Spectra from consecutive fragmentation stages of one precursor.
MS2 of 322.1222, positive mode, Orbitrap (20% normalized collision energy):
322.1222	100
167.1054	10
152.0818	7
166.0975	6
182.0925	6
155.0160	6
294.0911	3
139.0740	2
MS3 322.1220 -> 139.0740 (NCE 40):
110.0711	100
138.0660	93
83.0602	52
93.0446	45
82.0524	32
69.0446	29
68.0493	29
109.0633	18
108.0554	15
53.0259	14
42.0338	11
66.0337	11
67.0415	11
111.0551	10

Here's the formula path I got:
C15H20N3O3S+ -(C9H11O2S)-> C6H9N3O+
Ionization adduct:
[M+H]+
Formula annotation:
C15H19N3O3S
Best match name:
N-ethyl-N-(4-methoxy-6-methylpyrimidin-2-yl)-4-methylbenzenesulfonamide
Deduced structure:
CCN(c1nc(C)cc(OC)n1)S(=O)(=O)c1ccc(C)cc1
